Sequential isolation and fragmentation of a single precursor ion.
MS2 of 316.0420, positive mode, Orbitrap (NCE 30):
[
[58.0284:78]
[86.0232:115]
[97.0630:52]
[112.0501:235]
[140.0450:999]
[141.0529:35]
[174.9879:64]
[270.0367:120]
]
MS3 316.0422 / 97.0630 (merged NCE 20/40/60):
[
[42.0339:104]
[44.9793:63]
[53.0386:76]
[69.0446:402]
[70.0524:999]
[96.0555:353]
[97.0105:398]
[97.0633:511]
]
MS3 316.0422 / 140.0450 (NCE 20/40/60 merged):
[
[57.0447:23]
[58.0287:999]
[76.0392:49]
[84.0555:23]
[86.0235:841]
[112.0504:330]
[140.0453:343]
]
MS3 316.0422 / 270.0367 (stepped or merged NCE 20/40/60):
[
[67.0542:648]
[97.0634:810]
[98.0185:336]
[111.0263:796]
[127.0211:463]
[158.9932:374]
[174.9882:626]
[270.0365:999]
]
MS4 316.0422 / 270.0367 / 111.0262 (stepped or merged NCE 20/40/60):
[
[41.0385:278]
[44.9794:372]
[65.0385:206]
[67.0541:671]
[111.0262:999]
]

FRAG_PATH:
C11H14N3O4S2+, minus C7H7O4S2 gives C4H7N3+
C11H14N3O4S2+, minus C6H8O2S2 gives C5H6N3O2+
C11H14N3O4S2+, minus CH2O2 gives C10H12N3O2S2+, minus C4H5N3O2S gives C6H7S+
1. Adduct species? [M+H]+
2. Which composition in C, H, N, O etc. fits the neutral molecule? C11H13N3O4S2
3. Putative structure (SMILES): Cc1cc(S(=O)(=O)Nc2cnn(CC(=O)O)c2)c(C)s1
